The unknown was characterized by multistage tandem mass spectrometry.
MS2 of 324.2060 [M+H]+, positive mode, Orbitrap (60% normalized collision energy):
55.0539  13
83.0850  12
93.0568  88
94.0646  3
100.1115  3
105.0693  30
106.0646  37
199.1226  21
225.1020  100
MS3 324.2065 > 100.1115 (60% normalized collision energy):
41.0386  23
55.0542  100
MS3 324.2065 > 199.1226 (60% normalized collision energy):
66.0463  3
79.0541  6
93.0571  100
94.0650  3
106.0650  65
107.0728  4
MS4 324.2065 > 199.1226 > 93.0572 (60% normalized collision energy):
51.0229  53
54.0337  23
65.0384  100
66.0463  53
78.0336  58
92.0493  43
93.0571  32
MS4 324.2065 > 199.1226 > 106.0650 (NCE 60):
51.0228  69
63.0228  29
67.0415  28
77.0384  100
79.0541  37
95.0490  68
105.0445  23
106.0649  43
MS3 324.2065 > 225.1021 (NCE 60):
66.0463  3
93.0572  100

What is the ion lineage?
C20H26N3O+ -(C14H12N2O)-> C6H14N+
C20H26N3O+ -(C7H11NO)-> C13H15N2+ -(C7H8N)-> C6H7N+
C20H26N3O+ -(C7H11NO)-> C13H15N2+ -(C6H7N)-> C7H8N+
C20H26N3O+ -(C6H13N)-> C14H13N2O+
Formula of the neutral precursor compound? C20H25N3O. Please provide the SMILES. O=C(Nc1cccc(CCc2ccccn2)c1)NC1CCCCC1.
